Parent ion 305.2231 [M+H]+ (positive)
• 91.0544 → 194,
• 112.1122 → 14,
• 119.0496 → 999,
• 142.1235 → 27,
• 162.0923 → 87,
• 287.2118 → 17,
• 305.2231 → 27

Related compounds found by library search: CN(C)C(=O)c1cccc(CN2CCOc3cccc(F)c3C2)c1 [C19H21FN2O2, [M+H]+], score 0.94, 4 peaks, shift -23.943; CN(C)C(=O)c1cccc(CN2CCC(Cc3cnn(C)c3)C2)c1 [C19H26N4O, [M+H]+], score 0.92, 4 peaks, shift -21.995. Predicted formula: C18H28N2O2. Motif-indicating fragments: 91.0544 = benzyl/tropylium. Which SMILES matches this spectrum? CC(C)C1(CO)CCN(Cc2cccc(C(=O)N(C)C)c2)C1. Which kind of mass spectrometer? Bruker timsTOF Pro 2. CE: 40 eV. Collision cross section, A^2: 173.0.
